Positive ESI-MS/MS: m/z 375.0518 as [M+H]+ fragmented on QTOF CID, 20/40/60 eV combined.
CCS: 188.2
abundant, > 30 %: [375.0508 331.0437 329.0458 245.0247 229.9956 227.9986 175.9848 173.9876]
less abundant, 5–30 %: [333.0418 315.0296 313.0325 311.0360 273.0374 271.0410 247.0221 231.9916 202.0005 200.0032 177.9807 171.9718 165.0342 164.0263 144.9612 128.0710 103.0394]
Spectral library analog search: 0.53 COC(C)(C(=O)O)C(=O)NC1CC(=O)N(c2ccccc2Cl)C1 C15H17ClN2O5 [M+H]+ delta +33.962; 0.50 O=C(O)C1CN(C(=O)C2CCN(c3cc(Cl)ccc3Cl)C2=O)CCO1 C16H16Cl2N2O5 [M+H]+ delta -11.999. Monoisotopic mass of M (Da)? 374.0436. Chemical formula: C15H16Cl2N2O5. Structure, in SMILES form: C1(=O)C(NC(=O)C(C)(OC)C(=O)O)CCN1c1ccc(Cl)c(Cl)c1.
